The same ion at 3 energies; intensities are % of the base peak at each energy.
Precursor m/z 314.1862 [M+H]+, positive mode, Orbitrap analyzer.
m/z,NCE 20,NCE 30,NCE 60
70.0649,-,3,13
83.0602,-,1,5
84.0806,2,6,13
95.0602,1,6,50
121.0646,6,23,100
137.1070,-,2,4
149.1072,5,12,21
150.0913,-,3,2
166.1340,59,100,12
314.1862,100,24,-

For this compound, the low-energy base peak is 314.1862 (C18H24N3O2+) and the high-energy base peak is 121.0646 (C8H9O+).
FORMULA: C18H23N3O2
SMILES: COc1ccc(CC(=O)N2CCCC(c3cnn(C)c3)C2)cc1
